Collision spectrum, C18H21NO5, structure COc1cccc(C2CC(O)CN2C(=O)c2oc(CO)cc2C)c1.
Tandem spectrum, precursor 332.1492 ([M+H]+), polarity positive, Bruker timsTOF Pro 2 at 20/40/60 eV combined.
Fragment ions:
Mz <- c(83.0496, 95.0493, 127.0547, 135.0808, 138.0555, 139.0396, 144.0576, 156.0662, 159.0813, 198.0766, 201.0913, 202.0892, 220.0974, 224.0925, 314.1392, 332.1496)
intensity <- c(11, 4, 2, 3, 4, 100, 14, 7, 27, 9, 5, 2, 4, 4, 8, 47)
ion <- c("C5H7O+", "C6H7O+", "C10H7+", "C9H11O+", "C7H8NO2+", "C7H7O3+", "C10H8O+", "C7H10NO3+", "C11H11O+", "C9H12NO4+", NA, NA, "C12H14NO3+", "C11H14NO4+", "C18H20NO4+", "C18H22NO5+")
CCS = 179.9
